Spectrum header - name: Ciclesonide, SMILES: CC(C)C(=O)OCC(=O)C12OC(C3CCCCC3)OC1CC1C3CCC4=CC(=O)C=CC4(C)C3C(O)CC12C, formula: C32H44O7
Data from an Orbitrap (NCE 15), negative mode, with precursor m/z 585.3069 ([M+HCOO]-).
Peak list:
Small (up to 5%): [87.0444 [C4H7O2-]]
Medium (5 to 30%): [357.1691 [C21H25O5-], 427.2112 [C25H31O6-], 585.3062]
Large (over 30%): [44.9976 [CHO2-], 339.1588 [C21H23O4-]]
